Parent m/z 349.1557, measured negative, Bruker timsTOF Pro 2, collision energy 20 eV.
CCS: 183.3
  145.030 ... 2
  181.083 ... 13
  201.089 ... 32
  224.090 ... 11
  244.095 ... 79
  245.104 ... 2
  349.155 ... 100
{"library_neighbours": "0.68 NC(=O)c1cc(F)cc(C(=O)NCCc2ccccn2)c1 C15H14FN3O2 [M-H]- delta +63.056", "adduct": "[M-H]-", "formula": "C19H21F3N2O", "precursor_ion": "C19H20F3N2O-", "fragments": "244.095 C12H13F3NO-; 224.090 C12H12F2NO-", "smiles": "CC(NC(=O)C(C)C(N)c1ccccc1)c1cccc(C(F)(F)F)c1"}
